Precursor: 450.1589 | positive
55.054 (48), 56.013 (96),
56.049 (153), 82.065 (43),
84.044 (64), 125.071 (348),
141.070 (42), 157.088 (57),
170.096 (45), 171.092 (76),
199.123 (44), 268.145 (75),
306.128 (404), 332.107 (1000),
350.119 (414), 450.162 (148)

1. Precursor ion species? [M+H]+
2. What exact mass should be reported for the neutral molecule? 449.1522
3. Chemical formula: C23H23N5O3S
4. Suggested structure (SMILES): CC1=C(c2ccccc2)S(=O)(=O)N=C1N1CCCN(C(=O)Nc2cccc(C#N)c2)CC1
5. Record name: N-(3-CYANOPHENYL)-4-(4-METHYL-1,1-DIOXIDO-5-PHENYL-3-ISOTHIAZOLYL)-1,4-DIAZEPANE-1-CARBOXAMIDE
6. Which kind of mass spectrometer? Orbitrap ID-X, MSn scans merged into one pseudo-MS2
7. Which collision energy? merged NCE 20/30/40/60
